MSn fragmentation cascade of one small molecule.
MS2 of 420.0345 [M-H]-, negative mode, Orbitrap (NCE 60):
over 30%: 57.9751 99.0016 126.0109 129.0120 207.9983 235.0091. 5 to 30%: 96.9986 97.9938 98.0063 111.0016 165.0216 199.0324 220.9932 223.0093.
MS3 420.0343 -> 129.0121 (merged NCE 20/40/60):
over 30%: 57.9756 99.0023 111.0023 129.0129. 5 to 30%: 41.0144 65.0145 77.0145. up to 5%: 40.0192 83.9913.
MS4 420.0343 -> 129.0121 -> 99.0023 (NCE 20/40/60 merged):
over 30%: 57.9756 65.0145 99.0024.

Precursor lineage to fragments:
C19H16Cl2N3O2S- -(C15H11Cl2NO)-> C4H5N2OS- -(CH2O)-> C3H3N2S-
1. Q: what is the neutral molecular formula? C19H17Cl2N3O2S
2. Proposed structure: O=C(CSc1ncc(CO)n1Cc1ccc(Cl)cc1)Nc1cccc(Cl)c1
